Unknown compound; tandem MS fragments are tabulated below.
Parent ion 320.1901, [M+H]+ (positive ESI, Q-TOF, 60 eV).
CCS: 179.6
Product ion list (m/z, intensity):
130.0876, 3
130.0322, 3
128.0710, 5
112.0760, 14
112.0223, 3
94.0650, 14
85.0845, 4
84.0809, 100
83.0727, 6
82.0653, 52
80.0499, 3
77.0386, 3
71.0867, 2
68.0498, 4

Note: [M+H]+ assumed; M = 320.1901 - 1.0073 = 319.1828 Da.
With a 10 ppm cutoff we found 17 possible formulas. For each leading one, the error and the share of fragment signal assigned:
C16H25N5S -0.8 ppm, 95%
C14H27FN3O2P +1.0 ppm, 97%
C13H23F2N5O2 +2.6 ppm, 97%
C15H29NO4S +3.4 ppm, 97%
C13H26FN5OS -4.3 ppm, 97%
Product-ion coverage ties C15H29NO4S with C13H23F2N5O2; formula assigned as C15H29NO4S (+3.4 ppm, RDBE 2).
Taking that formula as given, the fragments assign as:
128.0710 C6H10NO2+, loss of C9H20O2S
112.0760 C6H10NO+, loss of C9H20O3S
94.0650 C6H8N+, loss of C9H22O4S
84.0809 C5H10N+, loss of C10H20O4S; tetrahydropyridinium (piperidine type)
83.0727 C5H9N+, loss of C10H21O4S
82.0653 C5H8N+, loss of C10H22O4S
68.0498 C4H6N+, loss of C11H24O4S
Parts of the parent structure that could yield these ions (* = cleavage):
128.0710 *OC(=O)C1CCN(*)CC1
112.0760 *C(=O)C1CCN(*)CC1
84.0809 *C1CCN(*)CC1
83.0727 *C1CCN(*)CC1
It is 2,2-dimethylpropyl 1-(butane-1-sulfonyl)piperidine-4-carboxylate, C15H29NO4S; SMILES string CCCCS(=O)(=O)N1CCC(C(=O)OCC(C)(C)C)CC1.
